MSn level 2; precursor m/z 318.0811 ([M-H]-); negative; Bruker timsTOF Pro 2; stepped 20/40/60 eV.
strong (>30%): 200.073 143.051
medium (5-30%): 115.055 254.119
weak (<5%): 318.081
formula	C16H17NO4S
smiles	CN(C(=O)c1cc2ccccc2cc1O)C1CCS(=O)(=O)C1
